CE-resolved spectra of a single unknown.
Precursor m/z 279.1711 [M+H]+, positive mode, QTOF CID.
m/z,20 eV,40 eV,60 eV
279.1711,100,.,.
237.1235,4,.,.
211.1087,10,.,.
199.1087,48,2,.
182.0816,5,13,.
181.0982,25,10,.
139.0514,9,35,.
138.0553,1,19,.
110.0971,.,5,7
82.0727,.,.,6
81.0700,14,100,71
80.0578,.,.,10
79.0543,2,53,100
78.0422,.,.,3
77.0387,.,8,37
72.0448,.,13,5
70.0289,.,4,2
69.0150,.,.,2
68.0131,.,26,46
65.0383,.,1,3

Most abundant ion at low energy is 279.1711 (C15H23N2O3+); at high energy it is 79.0543 (C6H7+).
{"fragments": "199.1087 C9H15N2O3+; 182.0816 C9H12NO3+; 181.0982 C9H13N2O2+; 139.0514 C6H7N2O2+; 138.0553 C7H8NO2+; 81.0700 C6H9+; 79.0543 C6H7+; 77.0387 C6H5+", "formula": "C15H22N2O3", "smiles": "CC(C)c1cc(C(=O)N2CCOC3(CCCC3)C2)on1"}
